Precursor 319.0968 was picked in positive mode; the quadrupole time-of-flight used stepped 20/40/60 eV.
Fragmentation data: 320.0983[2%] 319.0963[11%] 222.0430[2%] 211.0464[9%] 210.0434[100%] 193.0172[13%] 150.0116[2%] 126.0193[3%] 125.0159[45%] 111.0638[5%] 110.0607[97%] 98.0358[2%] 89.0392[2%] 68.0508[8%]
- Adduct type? [M+H]+
- Based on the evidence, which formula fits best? C15H15ClN4O2
- What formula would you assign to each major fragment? 210.0434 C9H9ClN3O+; 193.0172 C9H6ClN2O+; 125.0159 C7H6Cl+; 110.0607 C6H8NO+; 68.0508 C4H6N+
- Diagnostic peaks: 125.0159 = chlorobenzyl
- Proposed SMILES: Cc1noc(C)c1CNc1nnc(Cc2ccccc2Cl)o1
